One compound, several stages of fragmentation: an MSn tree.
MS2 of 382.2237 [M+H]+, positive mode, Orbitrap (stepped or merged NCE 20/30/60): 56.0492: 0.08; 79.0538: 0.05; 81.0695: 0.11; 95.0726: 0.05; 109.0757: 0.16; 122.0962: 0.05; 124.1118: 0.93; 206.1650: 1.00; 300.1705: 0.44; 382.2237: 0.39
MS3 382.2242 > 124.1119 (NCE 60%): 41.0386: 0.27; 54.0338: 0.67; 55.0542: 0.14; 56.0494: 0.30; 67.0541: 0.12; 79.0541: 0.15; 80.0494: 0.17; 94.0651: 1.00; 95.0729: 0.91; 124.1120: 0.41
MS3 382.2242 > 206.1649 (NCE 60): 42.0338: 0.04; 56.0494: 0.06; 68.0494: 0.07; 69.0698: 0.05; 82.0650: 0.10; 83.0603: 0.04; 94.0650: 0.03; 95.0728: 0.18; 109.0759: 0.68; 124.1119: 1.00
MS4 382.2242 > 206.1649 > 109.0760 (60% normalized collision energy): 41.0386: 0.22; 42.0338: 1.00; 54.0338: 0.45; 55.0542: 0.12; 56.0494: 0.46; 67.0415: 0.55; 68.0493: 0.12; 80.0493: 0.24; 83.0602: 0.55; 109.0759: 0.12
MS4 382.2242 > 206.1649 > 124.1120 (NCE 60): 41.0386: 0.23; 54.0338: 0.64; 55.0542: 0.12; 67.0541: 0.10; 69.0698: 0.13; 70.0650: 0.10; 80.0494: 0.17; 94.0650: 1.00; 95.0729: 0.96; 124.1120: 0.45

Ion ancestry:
C21H28N5O2+ -(C13H14N4O2)-> C8H14N+
C21H28N5O2+ -(C9H8N2O2)-> C12H20N3+ -(C6H11N)-> C6H9N2+
C21H28N5O2+ -(C9H8N2O2)-> C12H20N3+ -(C4H6N2)-> C8H14N+
formula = C21H27N5O2
smiles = COc1ccc2c(=O)n(CC3CCN(CCn4cc(C)cn4)CC3)cnc2c1
